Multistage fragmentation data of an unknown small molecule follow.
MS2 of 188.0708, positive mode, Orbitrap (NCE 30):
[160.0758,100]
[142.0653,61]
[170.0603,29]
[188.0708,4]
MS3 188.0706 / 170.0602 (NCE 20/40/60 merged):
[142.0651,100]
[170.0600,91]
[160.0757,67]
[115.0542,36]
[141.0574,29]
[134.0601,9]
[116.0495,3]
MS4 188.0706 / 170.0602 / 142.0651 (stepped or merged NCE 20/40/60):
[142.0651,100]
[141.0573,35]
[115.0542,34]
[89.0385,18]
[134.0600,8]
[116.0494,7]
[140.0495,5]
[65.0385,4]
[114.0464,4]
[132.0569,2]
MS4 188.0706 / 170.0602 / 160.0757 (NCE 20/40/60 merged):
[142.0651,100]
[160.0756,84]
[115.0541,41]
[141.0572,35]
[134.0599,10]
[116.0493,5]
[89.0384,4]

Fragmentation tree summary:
C11H10NO2+, minus H2O gives C11H8NO+, minus CO gives C10H8N+
1. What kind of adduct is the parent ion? [M+H]+
2. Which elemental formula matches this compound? C11H9NO2
3. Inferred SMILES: c1(CC(=O)O)cccc2cccnc12
4. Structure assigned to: Quinolin-8-yl-acetic acid
